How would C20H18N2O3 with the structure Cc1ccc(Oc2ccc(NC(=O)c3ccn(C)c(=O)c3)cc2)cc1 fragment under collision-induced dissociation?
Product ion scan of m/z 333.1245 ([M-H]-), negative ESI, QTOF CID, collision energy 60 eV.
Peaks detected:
80.0497 53
106.0299 20
108.0448 54
134.0249 100
184.0404 3
196.0757 2
Ion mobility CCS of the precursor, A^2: 204.9
